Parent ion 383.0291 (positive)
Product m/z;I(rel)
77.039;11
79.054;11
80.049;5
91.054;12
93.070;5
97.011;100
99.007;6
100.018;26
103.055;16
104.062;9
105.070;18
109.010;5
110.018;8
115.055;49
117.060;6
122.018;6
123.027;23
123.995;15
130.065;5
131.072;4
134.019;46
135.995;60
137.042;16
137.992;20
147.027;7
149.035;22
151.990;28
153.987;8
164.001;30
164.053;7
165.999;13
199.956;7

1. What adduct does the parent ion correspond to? [M+H]+
2. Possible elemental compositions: C13H9F2N6O2PS (+1.3 ppm), C16H15ClN2O3S2 (+1.5 ppm), C15H11ClN2O8 (+3.7 ppm), C10H13F2N6O2PS2 (-7.6 ppm); 218 CHNOPSFCl formulas within 10 ppm
3. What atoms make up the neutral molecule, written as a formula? C16H15ClN2O3S2
4. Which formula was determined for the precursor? C16H16ClN2O3S2+
5. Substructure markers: 77.039 = phenyl
6. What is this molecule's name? 5-chloro-2-{[3-(hydroxymethyl)-4-(thiophen-3-yl)pyrrolidin-1-yl]sulfonyl}benzonitrile
7. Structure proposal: N#Cc1cc(Cl)ccc1S(=O)(=O)N1CC(CO)C(c2ccsc2)C1
8. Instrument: Bruker timsTOF Pro 2
9. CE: 60 eV
10. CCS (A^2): 182.1
